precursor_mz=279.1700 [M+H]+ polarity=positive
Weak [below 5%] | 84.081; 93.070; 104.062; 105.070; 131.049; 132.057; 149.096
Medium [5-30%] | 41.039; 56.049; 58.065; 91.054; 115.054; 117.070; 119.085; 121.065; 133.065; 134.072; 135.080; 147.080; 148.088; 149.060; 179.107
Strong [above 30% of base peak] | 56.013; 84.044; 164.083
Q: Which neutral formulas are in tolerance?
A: C13H24F2N2S (-0.4 ppm), C15H22N2O3 (-1.1 ppm), C9H23N6O2P (+2.6 ppm), C8H22N8OS (-3.6 ppm); 6 CHNOPSFCl formulas within 5 ppm
Q: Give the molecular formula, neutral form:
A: C15H22N2O3
Q: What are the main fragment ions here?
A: 164.083 C10H12O2+; 149.060 C9H9O2+; 91.054 C7H7+; 84.044 C4H6NO+; 56.013 C2H2NO+
Q: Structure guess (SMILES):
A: COc1cc(C)c(C(C)NC(=O)N2CCC2)cc1OC
Q: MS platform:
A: Orbitrap ID-X
Q: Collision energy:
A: NCE 60
